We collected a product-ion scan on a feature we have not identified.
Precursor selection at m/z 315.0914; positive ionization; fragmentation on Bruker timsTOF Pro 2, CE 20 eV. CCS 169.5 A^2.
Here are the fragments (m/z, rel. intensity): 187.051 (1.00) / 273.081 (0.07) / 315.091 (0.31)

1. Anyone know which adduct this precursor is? [M+H]+
2. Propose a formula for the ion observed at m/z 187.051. C10H7N2O2+
3. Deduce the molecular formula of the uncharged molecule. C15H14N4O2S
4. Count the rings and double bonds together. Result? 11
5. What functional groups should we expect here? amide; benzene ring; thiazole
6. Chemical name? N-(4,5-dimethyl-1,3-thiazol-2-yl)-2-(5-methyl-1,3,4-oxadiazol-2-yl)benzamide
7. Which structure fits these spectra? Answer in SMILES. Cc1nnc(-c2ccccc2C(=O)Nc2nc(C)c(C)s2)o1
